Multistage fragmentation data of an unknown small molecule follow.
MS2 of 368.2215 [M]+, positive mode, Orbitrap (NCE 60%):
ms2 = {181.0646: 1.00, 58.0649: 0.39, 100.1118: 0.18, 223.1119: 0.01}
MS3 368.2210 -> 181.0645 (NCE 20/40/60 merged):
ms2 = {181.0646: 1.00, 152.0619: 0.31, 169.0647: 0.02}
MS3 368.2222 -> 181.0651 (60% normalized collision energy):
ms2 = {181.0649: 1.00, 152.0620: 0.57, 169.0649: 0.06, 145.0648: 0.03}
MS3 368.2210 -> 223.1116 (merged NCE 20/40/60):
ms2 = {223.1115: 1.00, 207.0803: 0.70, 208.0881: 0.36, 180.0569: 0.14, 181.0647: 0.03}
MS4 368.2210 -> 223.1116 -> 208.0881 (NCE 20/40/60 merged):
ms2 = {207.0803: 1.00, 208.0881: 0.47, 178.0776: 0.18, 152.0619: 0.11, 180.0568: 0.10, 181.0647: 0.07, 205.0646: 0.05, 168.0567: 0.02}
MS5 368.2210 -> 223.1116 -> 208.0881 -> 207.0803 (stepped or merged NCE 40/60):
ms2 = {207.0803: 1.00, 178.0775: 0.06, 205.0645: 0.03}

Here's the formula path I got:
C23H30NO3+ -(C10H21NO2)-> C13H9O+
C23H30NO3+ -(C10H21NO2)-> C13H9O+
FORMULA: C23H30NO3+
SMILES: CC(C)[N+](C)(CCOC(=O)C1c2ccccc2Oc2ccccc21)C(C)C
NAME: propantheline
